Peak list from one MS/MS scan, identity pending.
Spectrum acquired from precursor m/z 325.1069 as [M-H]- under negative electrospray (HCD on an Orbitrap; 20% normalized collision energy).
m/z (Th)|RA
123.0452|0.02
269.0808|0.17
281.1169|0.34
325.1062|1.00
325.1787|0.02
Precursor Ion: C19H17O5-
Neutral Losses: CO2 (carbon dioxide) to 281.1169
Formula: C19H18O5
Rdbe: 11
Class: Phenylpropanoids and polyketides / Depsides and depsidones
Name: Unguinol
Smiles: c1c(O)c(C)c2c(c1C(C)=CC)Oc1cc(O)cc(C)c1C(=O)O2
